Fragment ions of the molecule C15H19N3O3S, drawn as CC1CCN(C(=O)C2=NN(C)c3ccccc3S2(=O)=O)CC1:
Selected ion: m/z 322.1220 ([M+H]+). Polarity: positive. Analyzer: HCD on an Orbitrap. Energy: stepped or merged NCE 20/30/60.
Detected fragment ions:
55.0540  35 "C4H7+", 83.0853  14 "C6H11+", 104.0492  20 "C7H6N+", 105.0332  12, 106.0650  36 "C7H8N+", 122.0599  15 "C7H8NO+", 126.0912  24 "C7H12NO+", 147.0552  27 "C8H7N2O+", 151.0324  42 "C7H7N2S+", 170.0271  17 "C7H8NO2S+", 241.0279  28, 322.1220  100 "C15H20N3O3S+"
